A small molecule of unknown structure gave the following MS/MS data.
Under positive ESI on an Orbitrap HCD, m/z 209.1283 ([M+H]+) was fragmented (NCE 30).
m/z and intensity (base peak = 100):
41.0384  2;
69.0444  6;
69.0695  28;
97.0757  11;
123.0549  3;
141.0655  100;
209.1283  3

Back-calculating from [M+H]+, 209.1283 - 1.0073 yields a neutral mass of 208.1210 Da.
Candidates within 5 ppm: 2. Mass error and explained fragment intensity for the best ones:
C11H16N2O2 -0.7 ppm, 100%
C6H17ClN6 +3.4 ppm, 22%
best_formula=C11H16N2O2 ppm_error=-0.7 rdbe=5
Breaking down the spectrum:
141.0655 C6H9N2O2+, loss of C5H8
97.0757 C5H9N2+, loss of C6H8O2
69.0695 C5H9+, loss of C6H8N2O2
69.0444 C3H5N2+, loss of C8H12O2
Compound: C1CCC(n2ncc(C(=O)O)c2CC)C1; Formula: C11H16N2O2
